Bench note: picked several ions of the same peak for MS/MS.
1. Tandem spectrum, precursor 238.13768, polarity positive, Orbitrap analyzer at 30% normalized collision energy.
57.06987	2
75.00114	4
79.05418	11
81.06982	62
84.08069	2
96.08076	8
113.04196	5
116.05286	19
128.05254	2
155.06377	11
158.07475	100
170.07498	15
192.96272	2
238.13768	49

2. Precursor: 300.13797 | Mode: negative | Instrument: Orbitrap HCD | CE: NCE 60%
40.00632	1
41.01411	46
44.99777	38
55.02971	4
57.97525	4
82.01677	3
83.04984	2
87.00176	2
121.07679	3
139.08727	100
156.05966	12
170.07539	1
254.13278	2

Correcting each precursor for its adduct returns 255.1410 from 238.13768 as [M+H-H2O]+; 255.1398 from 300.13797 as [M+HCOO]-.
FORMULA: C12H21N3OS
FRAGMENTS: from the [M+H-H2O]+ precursor, 170.07498 C7H12N3S+, 158.07475 C6H12N3S+, 155.06377 C7H11N2S+, 81.06982 C6H9+, 79.05418 C6H7+
SMILES: CC(C)(C)c1nsc(NCC2(O)CCCC2)n1
